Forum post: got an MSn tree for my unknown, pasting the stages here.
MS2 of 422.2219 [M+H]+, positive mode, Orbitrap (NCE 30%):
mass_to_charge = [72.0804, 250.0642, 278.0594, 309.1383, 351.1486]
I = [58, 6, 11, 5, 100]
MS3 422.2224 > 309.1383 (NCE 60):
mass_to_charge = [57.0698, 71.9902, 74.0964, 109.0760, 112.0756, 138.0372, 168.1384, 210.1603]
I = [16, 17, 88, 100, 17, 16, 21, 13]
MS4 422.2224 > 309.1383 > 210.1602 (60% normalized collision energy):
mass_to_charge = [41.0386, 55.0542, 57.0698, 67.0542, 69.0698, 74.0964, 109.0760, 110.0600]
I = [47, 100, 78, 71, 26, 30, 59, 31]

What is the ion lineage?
C20H32N5O3S+ -(C6H11NO)-> C14H21N4O2S+
What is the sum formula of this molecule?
C20H31N5O3S
Which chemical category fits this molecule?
Organic nitrogen compounds > Organonitrogen compounds > N-arylamides
State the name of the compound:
N-BUTYL-1-[4-ACETAMIDO-5-(PYRROLIDINE-1-CARBONYL)-1,3-THIAZOL-2-YL]PIPERIDINE-4-CARBOXAMIDE
What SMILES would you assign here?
CCCCNC(=O)C1CCN(c2nc(NC(C)=O)c(C(=O)N3CCCC3)s2)CC1
